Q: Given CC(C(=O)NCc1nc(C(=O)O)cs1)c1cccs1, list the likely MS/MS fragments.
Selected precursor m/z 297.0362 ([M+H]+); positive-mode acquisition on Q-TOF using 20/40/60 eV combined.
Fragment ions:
  ion at 67.055, 2
  ion at 77.039, 7
  ion at 111.027, 100 (C6H7S+)
  ion at 111.986, 4 (C4H2NOS+)
  ion at 139.022, 4 (C7H7OS+)
  ion at 141.012, 7 (C5H5N2OS+)
  ion at 141.996, 4 (C5H4NO2S+)
  ion at 159.023, 15 (C5H7N2O2S+)
  ion at 166.991, 6 (C6H3N2O2S+)
  ion at 279.026, 4 (C12H11N2O2S2+)
  ion at 297.038, 4 (C12H13N2O3S2+)
Collision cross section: 165.8
